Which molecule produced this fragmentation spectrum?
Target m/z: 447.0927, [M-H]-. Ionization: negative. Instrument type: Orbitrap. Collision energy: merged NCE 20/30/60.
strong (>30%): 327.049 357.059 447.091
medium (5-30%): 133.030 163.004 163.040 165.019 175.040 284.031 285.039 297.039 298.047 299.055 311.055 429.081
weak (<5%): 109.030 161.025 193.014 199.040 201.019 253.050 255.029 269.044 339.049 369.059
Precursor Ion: C21H19O11-
Neutral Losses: C6H10O5 (an anhydrohexose) to 285.039
Formula: C21H20O11
Np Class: Shikimates and Phenylpropanoids / Flavonoids
Smiles: O=c1cc(-c2ccc(O)c(O)c2)oc2c(C3OC(CO)C(O)C(O)C3O)c(O)cc(O)c12
Name: Orientin
